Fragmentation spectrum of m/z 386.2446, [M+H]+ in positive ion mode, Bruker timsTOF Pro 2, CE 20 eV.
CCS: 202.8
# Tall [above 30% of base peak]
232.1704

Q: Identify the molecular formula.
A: C22H31N3O3
Q: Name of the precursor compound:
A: 1-[2-(3-ethylphenoxy)ethyl]-2-[5-(oxan-4-yl)-1,3,4-oxadiazol-2-yl]piperidine
Q: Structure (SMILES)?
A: c1(CC)cccc(OCCN2CCCCC2c2nnc(C3CCOCC3)o2)c1
